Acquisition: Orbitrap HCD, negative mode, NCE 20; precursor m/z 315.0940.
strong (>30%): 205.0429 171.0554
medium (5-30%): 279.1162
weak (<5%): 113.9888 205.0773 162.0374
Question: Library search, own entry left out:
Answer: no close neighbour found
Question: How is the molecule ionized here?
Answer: [M+Cl]-
Question: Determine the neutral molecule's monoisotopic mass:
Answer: 280.1245
Question: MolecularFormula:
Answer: C14H20N2O2S
Question: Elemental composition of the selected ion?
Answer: C14H20ClN2O2S-
Question: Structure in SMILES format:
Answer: CC(C)(C)OC(=O)NC(Cc1ccccc1)C(N)=S
